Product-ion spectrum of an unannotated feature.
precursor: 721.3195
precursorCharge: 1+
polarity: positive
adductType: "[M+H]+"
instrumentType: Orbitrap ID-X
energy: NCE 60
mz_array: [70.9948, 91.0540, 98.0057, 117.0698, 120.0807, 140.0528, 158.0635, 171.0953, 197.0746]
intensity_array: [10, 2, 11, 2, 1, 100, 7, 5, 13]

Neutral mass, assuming [M+H]+: 721.3195 - 1.0073 = 720.3122 Da.
We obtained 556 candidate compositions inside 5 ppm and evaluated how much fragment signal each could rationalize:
C40H44F4N4O2S +0.2 ppm, 100%
C39H45N8O2PS -0.2 ppm, 100%
C25H49FN8O13S -0.2 ppm, 100%
C37H48N6O5S2 -0.7 ppm, 100%
Parsimony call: C37H48N6O5S2 (-0.7 ppm, RDBE 17) beats C40H44F4N4O2S, which covers the fragments equally but needs more heteroatom kinds.
My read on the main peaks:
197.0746 C9H13N2OS+, loss of C28H36N4O4S
171.0953 C8H15N2S+, loss of C29H34N4O5S
140.0528 C7H10NS+, loss of C30H39N5O5S
98.0057 C4H4NS+, loss of C33H45N5O5S
Fragment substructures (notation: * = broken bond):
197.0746 *C(=O)N(C)Cc1csc(C(C)C)n1
171.0953 *N(C)Cc1csc(C(C)C)n1
140.0528 *Cc1csc(C(C)C)n1
98.0057 *Cc1cncs1
Solution: ritonavir (C37H48N6O5S2), SMILES CC(C)c1nc(CN(C)C(=O)NC(C(=O)NC(Cc2ccccc2)CC(O)C(Cc2ccccc2)NC(=O)OCc2cncs2)C(C)C)cs1.
Name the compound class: Organic acids and derivatives > Carboxylic acids and derivatives > Amino acids, peptides, and analogues
